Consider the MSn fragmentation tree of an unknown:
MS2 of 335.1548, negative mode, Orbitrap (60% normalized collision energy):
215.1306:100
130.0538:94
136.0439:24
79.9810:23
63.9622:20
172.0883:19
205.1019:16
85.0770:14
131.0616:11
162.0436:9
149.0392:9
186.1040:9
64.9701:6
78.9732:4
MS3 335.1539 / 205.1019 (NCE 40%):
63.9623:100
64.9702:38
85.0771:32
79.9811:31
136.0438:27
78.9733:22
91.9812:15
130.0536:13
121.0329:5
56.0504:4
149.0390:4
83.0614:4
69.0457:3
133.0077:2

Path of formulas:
C16H23N4O2S-, minus C8H6N2 gives C8H17N2O2S-
adduct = [M-H]-
formula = C16H24N4O2S
smiles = c1ccc2[nH]c(CN3CCN(S(=O)(=O)CCCC)CC3)nc2c1
